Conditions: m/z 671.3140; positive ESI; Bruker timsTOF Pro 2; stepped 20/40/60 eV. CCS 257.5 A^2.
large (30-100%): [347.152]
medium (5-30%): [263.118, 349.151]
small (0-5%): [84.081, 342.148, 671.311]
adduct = [2M+Na]+
formula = C15H24N4O2S
groups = urea, thioether
name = 1-[1-(5-methyl-1,2,4-oxadiazol-3-yl)cyclopentyl]-3-[2-(methylsulfanyl)cyclopentyl]urea
smiles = CSC1CCCC1NC(=O)NC1(c2noc(C)n2)CCCC1
